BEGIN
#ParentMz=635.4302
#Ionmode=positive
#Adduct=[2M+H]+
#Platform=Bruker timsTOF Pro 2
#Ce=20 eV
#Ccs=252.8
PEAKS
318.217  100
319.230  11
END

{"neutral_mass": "317.2103", "formula": "C18H27N3O2"}
